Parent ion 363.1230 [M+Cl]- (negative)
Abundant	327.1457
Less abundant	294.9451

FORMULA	C17H20N4O3
GROUPS	imide; methoxy; urea; benzene ring; imidazole
SMILES	COc1cccc(CCCN2C(=O)NC(Cc3cnc[nH]3)C2=O)c1
INSTRUMENT	Orbitrap ID-X
COLLISION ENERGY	NCE 20%
